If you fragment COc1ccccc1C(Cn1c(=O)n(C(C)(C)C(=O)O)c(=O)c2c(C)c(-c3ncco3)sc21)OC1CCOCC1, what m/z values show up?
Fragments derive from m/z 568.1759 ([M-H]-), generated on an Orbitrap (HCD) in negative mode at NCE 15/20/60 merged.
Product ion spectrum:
ions = [(41.9981, 2, "CNO-"), (85.0291, 14, "C4H5O2-"), (128.0346, 13), (205.0070, 3), (482.1372, 83), (496.1893, 20, "C26H30N3O5S-"), (524.1844, 100, "C27H30N3O6S-"), (568.1738, 2, "C28H30N3O8S-")]
